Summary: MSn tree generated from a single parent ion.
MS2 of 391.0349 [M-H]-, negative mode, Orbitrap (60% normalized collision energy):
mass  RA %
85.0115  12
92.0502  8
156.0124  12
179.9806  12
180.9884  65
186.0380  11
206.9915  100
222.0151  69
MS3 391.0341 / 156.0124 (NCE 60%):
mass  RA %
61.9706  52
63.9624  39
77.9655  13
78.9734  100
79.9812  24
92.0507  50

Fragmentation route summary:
C18H16ClN2O2S2-, minus C12H10ClNS gives C6H6NO2S-
Question: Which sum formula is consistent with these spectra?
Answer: C18H17ClN2O2S2
Question: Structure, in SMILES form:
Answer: Cc1nc(-c2ccc(Cl)cc2)sc1CCNS(=O)(=O)c1ccccc1
